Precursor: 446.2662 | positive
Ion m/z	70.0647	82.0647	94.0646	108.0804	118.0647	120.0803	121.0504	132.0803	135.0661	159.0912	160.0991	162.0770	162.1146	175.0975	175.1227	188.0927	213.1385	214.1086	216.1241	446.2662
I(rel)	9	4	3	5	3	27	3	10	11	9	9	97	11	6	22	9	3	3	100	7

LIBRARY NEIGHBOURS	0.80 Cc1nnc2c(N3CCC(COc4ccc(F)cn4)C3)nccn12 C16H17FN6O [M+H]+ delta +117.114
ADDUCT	[M+H]+
FORMULA	C25H31N7O
FRAGMENTS	216.1241 C11H14N5+; 175.1227 C11H15N2+; 162.1146 C10H14N2+; 162.0770 C7H8N5+; 135.0661 C6H7N4+; 132.0803 C9H10N+; 120.0803 C8H10N+; 70.0647 C4H8N+
GROUPS	tertiary amine, aniline nitrogen, benzene ring, piperidine, piperazine, alkyne
SMILES	n1nc(C)n2nc(N3CCC(OCC#CCN4CCN(c5ccccc5)CC4)CC3)ccc12
INSTRUMENT	Orbitrap ID-X
COLLISION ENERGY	NCE 45%
